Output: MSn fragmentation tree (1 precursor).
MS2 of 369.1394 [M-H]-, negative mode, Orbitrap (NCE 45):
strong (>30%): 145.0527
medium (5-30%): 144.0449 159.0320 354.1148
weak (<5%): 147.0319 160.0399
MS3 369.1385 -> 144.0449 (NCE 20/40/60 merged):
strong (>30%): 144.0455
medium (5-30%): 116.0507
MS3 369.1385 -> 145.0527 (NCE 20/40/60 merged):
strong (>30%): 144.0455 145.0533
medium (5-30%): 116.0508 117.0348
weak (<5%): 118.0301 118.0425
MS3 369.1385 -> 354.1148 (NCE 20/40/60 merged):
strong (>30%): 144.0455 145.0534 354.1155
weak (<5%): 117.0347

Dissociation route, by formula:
C19H21N4O2S- -(C10H15N3OS)-> C9H6NO-
C19H21N4O2S- -(CH3)-> C18H18N4O2S-
Question: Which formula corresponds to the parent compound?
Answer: C19H22N4O2S
Question: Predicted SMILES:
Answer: COc1ccc2[nH]cc(CC(=O)NC3CCN(c4nccs4)CC3)c2c1
